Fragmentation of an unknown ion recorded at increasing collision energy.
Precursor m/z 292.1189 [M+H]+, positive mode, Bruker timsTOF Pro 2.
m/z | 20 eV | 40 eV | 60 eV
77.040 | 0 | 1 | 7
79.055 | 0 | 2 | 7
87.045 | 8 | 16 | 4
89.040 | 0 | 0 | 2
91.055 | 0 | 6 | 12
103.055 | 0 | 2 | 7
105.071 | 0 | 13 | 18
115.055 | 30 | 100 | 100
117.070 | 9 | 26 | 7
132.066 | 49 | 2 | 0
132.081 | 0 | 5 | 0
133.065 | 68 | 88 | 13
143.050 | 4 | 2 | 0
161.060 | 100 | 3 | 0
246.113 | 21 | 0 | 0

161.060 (C10H9O2+) rules the low-energy spectrum, and 115.055 (C9H7+) rules the high-energy one.
1. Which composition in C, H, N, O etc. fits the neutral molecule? C15H17NO5
2. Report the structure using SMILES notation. O=C(NC1CC(C(=O)O)c2ccccc21)C1COCCO1
